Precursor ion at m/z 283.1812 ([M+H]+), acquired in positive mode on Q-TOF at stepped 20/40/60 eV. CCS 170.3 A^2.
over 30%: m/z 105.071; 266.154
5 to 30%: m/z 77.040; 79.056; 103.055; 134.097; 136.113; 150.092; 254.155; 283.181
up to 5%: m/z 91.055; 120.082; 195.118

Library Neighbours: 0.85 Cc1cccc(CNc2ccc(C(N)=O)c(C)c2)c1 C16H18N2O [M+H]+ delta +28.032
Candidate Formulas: C18H22N2O (+2.5 ppm), C8H20F2N8O (+3.9 ppm), C17H27ClO (-4.0 ppm), C11H19FN8 (+8.0 ppm); 14 CHNOPSFCl formulas within 10 ppm
Formula: C18H22N2O
Fragments: 266.154 C18H20NO+; 150.092 C9H12NO+; 136.113 C9H14N+; 134.097 C9H12N+; 105.071 C8H9+; 103.055 C8H7+; 79.056 C6H7+; 77.040 C6H5+
Neutral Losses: H3N (ammonia) to 266.154
Smiles: c1cccc(C)c1CN(C)C(=O)C(CN)c1ccccc1
Name: 3-amino-N-methyl-N-[(2-methylphenyl)methyl]-2-phenylpropanamide
